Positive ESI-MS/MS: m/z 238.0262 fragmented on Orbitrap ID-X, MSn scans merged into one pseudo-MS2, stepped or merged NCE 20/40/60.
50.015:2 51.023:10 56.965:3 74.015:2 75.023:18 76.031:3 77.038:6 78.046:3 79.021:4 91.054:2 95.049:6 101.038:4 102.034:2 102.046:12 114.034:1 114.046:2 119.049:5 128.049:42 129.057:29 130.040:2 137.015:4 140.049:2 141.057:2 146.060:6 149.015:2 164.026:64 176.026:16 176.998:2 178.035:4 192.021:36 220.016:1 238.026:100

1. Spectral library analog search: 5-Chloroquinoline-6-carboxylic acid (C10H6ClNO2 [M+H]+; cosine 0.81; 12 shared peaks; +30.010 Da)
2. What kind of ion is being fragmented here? [M+H]+
3. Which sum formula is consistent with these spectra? C11H8ClNO3
4. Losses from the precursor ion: CH2O2 (formic acid (or H2O + CO)) to 192.021
5. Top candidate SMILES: Cn1cc(C(=O)O)c(=O)c2cc(Cl)ccc21
